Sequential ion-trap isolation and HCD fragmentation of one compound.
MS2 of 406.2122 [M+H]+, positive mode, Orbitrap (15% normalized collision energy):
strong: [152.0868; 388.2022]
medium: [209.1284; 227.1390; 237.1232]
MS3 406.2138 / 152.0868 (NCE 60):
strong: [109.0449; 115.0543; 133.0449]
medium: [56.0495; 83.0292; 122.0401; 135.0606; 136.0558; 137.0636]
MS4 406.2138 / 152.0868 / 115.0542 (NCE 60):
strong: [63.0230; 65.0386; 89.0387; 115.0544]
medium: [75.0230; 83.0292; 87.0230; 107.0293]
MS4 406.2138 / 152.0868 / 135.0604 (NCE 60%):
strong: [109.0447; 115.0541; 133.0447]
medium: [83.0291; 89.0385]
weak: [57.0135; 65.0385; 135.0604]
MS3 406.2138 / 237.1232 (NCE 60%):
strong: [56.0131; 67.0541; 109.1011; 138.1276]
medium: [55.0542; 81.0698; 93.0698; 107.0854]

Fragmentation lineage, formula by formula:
C21H29FN3O4+, minus C12H18N2O4 gives C9H11FN+, minus FH4N gives C9H7+
C21H29FN3O4+, minus C12H18N2O4 gives C9H11FN+, minus H3N gives C9H8F+
C21H29FN3O4+, minus C9H12FNO gives C12H17N2O3+
Write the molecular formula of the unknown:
C21H28FN3O4
Connectivity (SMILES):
CC1CC(C)CC2(C1)NC(=O)N(CC(=O)NC(C)C(O)c1ccc(F)cc1)C2=O
